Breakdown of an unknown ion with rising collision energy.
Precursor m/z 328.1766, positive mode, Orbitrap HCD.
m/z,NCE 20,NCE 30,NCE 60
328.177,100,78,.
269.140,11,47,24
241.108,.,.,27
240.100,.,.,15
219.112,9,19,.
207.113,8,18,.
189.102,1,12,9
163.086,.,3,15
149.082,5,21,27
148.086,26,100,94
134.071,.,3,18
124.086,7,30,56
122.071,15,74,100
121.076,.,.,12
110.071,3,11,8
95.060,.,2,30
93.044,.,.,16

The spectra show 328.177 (C17H22N5O2+) as the strongest signal at low energy, with 122.071 (C6H8N3+) taking its place at high energy.
Ionized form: [M+H]+
For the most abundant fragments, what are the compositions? 219.112 C12H15N2O2+; 207.113 C11H15N2O2+; 189.102 C11H13N2O+; 163.086 C9H11N2O+; 148.086 C8H10N3+; 134.071 C7H8N3+; 124.086 C6H10N3+; 122.071 C6H8N3+
Empirical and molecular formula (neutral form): C17H21N5O2
Molecular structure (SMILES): Cc1ccc(N2CC(N(C)C(=O)c3noc4c3CCCC4)C2)nn1
